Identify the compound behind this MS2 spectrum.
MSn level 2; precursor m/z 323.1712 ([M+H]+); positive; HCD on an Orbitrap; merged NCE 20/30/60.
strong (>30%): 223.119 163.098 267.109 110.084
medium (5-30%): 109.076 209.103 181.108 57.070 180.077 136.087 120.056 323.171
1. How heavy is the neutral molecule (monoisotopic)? 322.1641
2. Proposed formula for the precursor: C15H23N4O4+
3. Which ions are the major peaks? 267.109 C11H15N4O4+; 223.119 C10H15N4O2+; 163.098 C8H11N4+
4. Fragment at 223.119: C10H15N4O2+
5. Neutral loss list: C4H8 (butene) to 267.109, C5H8O2 (a Boc group, as isobutene + CO2) to 223.119
6. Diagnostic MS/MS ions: 57.070 = butyl cation
7. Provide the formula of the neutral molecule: C15H22N4O4
8. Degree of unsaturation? 7
9. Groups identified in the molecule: ester; methoxy; carbamate; piperazine
10. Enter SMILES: COC(=O)c1cncc(N2CCN(C(=O)OC(C)(C)C)CC2)n1
